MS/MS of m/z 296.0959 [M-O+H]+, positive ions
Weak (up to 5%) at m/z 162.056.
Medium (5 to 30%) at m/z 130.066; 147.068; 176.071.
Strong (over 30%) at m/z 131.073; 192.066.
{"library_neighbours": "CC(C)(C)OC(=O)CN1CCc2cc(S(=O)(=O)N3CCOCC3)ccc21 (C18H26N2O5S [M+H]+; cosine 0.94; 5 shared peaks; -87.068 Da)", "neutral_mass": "311.0827", "formula": "C14H17NO5S", "fragments": "192.066 C10H10NO3+; 176.071 C10H10NO2+; 147.068 C9H9NO+; 131.073 C9H9N+; 130.066 C9H8N+", "smiles": "c1ccccc1C(C)C(=O)N1CCS(=O)(=O)CC1C(=O)O", "instrument": "Bruker timsTOF Pro 2", "collision_energy": "40 eV", "ccs": "169.8"}
